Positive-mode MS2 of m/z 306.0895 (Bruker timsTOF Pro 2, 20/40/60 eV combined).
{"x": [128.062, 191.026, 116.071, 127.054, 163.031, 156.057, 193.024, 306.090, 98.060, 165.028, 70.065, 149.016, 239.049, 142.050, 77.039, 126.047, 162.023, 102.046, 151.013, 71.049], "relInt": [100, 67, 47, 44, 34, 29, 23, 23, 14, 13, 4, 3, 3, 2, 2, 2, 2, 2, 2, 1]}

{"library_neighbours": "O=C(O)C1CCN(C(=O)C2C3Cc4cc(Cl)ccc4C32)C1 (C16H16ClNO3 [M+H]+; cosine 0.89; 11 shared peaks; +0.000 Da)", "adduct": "[M+H]+", "formula": "C16H16ClNO3", "fragments": "191.026 C11H8ClO+, 128.062 C10H8+, 116.071 C5H10NO2+", "diagnostic_ions": "70.065 = pyrrolinium (proline/pyrrolidine immonium)", "rdbe": "9", "smiles": "O=C(O)C1CCN(C(=O)C2C3Cc4c(Cl)cccc4C32)C1"}
